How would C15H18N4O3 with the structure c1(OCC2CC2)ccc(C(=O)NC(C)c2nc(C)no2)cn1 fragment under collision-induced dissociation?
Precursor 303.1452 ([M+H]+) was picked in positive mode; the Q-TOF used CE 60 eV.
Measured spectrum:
          MZ    abundance          Ion
    122.0244          100     C6H4NO2+
     94.0292           66      C5H4NO+
     95.0366           30
    120.0453           15      C7H6NO+
     66.0341           12       C4H4N+
     92.0502           12       C6H6N+
    150.0435           11    C7H6N2O2+
     78.0342           10       C5H4N+
    147.0576            6     C8H7N2O+
    165.0662            6    C8H9N2O2+
    119.0619            5      C7H7N2+
    104.0503            4       C7H6N+
     77.0268            4       C5H3N+
    121.0405            3     C6H5N2O+
     77.0390            3
     79.0185            3       C5H3O+
Ion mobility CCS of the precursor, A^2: 180.3
